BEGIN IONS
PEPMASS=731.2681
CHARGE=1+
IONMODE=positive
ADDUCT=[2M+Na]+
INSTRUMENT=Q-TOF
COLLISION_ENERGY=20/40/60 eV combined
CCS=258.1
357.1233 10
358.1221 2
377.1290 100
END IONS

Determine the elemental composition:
C17H20F2N2O4
